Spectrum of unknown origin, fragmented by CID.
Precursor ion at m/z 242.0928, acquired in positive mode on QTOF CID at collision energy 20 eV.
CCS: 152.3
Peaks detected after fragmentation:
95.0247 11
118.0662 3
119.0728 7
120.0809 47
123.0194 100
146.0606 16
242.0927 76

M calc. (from [M+H]+): 242.0928 - 1.0073 = 241.0855 Da
14 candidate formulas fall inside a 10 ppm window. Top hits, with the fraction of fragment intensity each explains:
C13H11N3O2 +1.6 ppm, 100%
C10H12FN3O3 -3.1 ppm, 100%
C8H12ClN7 +5.2 ppm, 100%
Coverage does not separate C13H11N3O2 from C8H12ClN7; the formula is C13H11N3O2 (+1.6 ppm, RDBE 10).
Identify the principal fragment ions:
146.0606 C9H8NO+, loss of C4H4N2O
123.0194 C5H3N2O2+, loss of C8H9N
120.0809 C8H10N+, loss of C5H2N2O2
119.0728 C8H9N+, loss of C5H3N2O2
95.0247 C4H3N2O+, loss of C9H9NO
Substructures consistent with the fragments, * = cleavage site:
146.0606 *C(=O)N1CCc2ccccc21
123.0194 *C(=O)c1ccc(=O)[nH]n1
120.0809 *N1CCc2ccccc21
119.0728 *N1CCc2ccccc21
Correct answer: O=C(c1ccc(=O)[nH]n1)N1CCc2ccccc21 with formula C13H11N3O2
